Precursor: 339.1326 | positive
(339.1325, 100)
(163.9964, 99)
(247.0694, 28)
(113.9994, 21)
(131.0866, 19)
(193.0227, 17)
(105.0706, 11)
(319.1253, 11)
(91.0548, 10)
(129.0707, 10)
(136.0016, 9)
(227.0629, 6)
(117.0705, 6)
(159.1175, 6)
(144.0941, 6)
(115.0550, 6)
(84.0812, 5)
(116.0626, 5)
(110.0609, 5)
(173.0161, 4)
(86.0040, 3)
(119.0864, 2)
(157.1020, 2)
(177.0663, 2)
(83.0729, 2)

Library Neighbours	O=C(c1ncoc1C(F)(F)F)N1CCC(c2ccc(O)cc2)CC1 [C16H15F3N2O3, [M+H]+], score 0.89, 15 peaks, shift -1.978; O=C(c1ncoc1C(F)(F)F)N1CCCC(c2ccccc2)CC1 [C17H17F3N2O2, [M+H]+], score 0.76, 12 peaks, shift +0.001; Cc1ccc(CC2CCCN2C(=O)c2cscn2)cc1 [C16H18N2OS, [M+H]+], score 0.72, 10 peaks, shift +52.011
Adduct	[M+H]+
Candidate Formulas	C11H23Cl2F3N4 (+0.4 ppm), C17H17F3N2O2 (+3.3 ppm), C22H20ClF (+4.6 ppm), C13H23ClF4O3 (-5.5 ppm), C13H24FN2O3PS (+7.1 ppm); 69 CHNOPSFCl formulas within 10 ppm
Formula	C17H17F3N2O2
Fragments	319.1253 C17H17F2N2O2+; 247.0694 C10H10F3N2O2+; 227.0629 C10H9F2N2O2+; 193.0227 C6H4F3N2O2+; 163.9964 C5HF3NO2+; 136.0016 C4HF3NO+; 116.0626 C9H8+; 84.0812 C5H10N+
Neutral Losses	FH (hydrogen fluoride) to 319.1253
Diagnostic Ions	84.0812 = tetrahydropyridinium (piperidine type)
Smiles	Cc1ccccc1C1CCN(C(=O)c2ncoc2C(F)(F)F)CC1
Name	4-(2-methylphenyl)-1-[5-(trifluoromethyl)-1,3-oxazole-4-carbonyl]piperidine
Instrument	Bruker timsTOF Pro 2
Collision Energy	20/40/60 eV combined
Ccs	175.4
